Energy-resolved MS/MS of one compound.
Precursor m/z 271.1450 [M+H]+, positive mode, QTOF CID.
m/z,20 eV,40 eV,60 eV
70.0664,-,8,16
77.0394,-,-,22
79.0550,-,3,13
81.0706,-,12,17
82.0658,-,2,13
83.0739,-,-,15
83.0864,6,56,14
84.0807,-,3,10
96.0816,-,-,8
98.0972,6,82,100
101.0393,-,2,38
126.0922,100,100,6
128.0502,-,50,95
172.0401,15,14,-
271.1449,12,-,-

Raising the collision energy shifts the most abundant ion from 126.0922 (C7H12NO+) to 98.0972 (C6H12N+).
Question: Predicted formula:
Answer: C16H18N2O2
Question: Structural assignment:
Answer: O=C(Oc1cccc2cccnc12)N1CCCCCC1
